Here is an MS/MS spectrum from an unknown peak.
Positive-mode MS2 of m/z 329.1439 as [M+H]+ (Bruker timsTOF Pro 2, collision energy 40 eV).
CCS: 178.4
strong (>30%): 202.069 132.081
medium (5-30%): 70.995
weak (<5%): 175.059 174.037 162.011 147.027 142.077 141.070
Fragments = 202.069 C12H12NS+
Formula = C17H20N4OS
Groups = tertiary amine; benzene ring; thiazole
Smiles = CCc1ccc(-c2nc(CN(C)Cc3noc(C)n3)cs2)cc1
